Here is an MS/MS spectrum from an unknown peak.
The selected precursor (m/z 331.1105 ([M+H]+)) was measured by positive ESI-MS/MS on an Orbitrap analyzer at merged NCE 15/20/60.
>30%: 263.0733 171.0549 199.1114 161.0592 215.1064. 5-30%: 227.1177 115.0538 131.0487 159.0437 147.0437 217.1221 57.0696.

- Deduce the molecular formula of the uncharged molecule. C17H18N2O3S
- Give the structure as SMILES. CCCCOc1ccc2cc(S(=O)(=O)n3cccn3)ccc2c1
